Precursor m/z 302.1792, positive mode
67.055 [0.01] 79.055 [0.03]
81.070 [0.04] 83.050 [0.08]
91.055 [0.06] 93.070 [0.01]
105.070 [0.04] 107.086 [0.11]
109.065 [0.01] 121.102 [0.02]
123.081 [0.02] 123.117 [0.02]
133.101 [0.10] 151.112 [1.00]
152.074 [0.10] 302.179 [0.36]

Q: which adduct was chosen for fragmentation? [M+H]+. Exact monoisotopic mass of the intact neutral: 301.1712. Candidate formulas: C13H21F2N5O (+1.7 ppm), C15H27NO3S (+2.5 ppm), C11H26F2N3O2P (-3.8 ppm), C10H25F2N5OS (-9.5 ppm), C15H24FNO4 (+9.9 ppm); 12 CHNOPSFCl formulas within 10 ppm. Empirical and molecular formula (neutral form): C15H27NO3S. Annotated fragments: 152.074 C5H14NO2S+, 151.112 C10H15O+, 133.101 C10H13+, 107.086 C8H11+, 105.070 C8H9+, 91.055 C7H7+, 83.050 C5H7O+, 81.070 C6H9+. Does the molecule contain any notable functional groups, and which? sulfone, secondary amine. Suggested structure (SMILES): CCS(=O)(=O)CC(C)NC1C2CCOC2C12CCCC2. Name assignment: N-[1-(ethanesulfonyl)propan-2-yl]-4-oxaspiro[bicyclo[3.2.0]heptane-6,1'-cyclopentan]-7-amine. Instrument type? Bruker timsTOF Pro 2. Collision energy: 20 eV. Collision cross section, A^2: 170.1.
